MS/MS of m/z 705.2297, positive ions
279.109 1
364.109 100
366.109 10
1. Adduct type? [2M+Na]+
2. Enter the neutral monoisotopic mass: 341.1198
3. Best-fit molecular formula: C18H19N3O2S
4. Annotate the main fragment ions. 364.109 C18H19N3NaO2S+
5. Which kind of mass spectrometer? Bruker timsTOF Pro 2
6. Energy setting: stepped 20/40/60 eV
7. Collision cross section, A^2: 247.6
